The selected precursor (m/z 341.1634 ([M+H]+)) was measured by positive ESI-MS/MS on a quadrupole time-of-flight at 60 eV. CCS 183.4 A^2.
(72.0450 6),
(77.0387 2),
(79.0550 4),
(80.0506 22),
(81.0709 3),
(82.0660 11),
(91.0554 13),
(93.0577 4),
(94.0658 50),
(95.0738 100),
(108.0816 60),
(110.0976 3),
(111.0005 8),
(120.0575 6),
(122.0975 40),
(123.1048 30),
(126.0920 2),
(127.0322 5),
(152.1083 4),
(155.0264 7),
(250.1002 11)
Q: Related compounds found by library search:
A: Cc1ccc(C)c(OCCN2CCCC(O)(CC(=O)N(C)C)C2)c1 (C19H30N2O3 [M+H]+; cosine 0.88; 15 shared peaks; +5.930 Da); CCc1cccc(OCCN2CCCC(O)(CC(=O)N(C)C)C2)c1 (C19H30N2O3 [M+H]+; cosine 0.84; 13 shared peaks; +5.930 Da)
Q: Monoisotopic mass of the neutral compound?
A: 340.1554
Q: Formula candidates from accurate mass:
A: C17H25ClN2O3 (+2.2 ppm), C13H23F3N4OS (+4.9 ppm), C10H24N6O5S (+9.5 ppm); 49 CHNOPSFCl formulas within 10 ppm
Q: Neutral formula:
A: C17H25ClN2O3
Q: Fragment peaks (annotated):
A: 123.1048 C8H13N+; 122.0975 C8H12N+; 108.0816 C7H10N+; 95.0738 C6H9N+; 94.0658 C6H8N+
Q: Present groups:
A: amide; alcohol; tertiary amine; benzene ring; piperidine; aryl chloride
Q: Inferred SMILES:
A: CN(C)C(=O)CC1(O)CCCN(CCOc2ccc(Cl)cc2)C1
